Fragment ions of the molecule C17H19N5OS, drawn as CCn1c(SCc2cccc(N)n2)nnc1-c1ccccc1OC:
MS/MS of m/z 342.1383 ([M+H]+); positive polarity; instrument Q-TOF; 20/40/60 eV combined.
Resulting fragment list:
strong (>30%): 139.033 [C6H7N2S+] 204.113 [C11H14N3O+] 342.139 [C17H20N5OS+]
medium (5-30%): 80.050 [C5H6N+] 107.061 [C6H7N2+] 161.059 176.082 [C9H10N3O+] 188.082 [C10H10N3O+]
CCS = 180.4
